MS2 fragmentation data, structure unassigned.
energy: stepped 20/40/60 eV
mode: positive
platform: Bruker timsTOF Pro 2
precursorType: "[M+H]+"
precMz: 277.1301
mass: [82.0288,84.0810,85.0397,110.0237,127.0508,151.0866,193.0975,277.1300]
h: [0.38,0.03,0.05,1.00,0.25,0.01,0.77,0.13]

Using [M+H]+, the arithmetic 277.1301 - 1.0073 gives 276.1228 Da for M.
10 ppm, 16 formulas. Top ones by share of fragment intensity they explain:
C10H17FN4O4 -2.0 ppm, 69%
C13H16N4O3 +2.1 ppm, 100%
C11H21N2O4P -3.9 ppm, 69%
C8H17ClN8O +5.2 ppm, 100%
Tied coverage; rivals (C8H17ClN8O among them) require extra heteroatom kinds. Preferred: C13H16N4O3, +2.1 ppm, RDBE 8.
Diagnostic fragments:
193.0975 C10H13N2O2+, loss of C3H4N2O
127.0508 C5H7N2O2+, loss of C8H10N2O
110.0237 C5H4NO2+, loss of C8H13N3O
85.0397 C3H5N2O+, loss of C10H12N2O2
84.0810 C5H10N+, loss of C8H7N3O3
82.0288 C4H4NO+, loss of C9H13N3O2
Portions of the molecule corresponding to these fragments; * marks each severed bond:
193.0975 *C1CCCC1NC(=O)c1ocnc1C
127.0508 *NC(=O)c1ocnc1C
110.0237 *C(=O)c1ocnc1C
85.0397 *Oc1cn[nH]c1
Match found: C13H16N4O3 / Cc1ncoc1C(=O)NC1CCCC1Oc1cn[nH]c1
